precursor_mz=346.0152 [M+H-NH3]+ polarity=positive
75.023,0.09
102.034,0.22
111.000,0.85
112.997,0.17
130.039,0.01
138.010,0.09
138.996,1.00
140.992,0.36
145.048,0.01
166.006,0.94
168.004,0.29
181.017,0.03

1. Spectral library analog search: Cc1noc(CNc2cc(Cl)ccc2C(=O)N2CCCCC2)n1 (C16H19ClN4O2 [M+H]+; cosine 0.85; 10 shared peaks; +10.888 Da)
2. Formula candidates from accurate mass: C20H11FN2S2 (-0.8 ppm), C16H12Cl2N4O2 (+2.0 ppm), C11H17ClF6S2 (-5.4 ppm), C14H13F2O7P (-6.1 ppm), C8H8F5N6O3P (+8.0 ppm); 173 CHNOPSFCl formulas within 10 ppm
3. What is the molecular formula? C16H12Cl2N4O2
4. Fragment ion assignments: 166.006 C8H5ClNO+, 138.996 C7H4ClO+, 111.000 C6H4Cl+, 102.034 C7H4N+, 75.023 C6H3+
5. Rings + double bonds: 12
6. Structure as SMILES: NC(=O)c1ccc(Cl)cc1NCc1noc(-c2cccc(Cl)c2)n1
7. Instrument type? Bruker timsTOF Pro 2
8. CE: 40 eV
9. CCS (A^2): 173.5
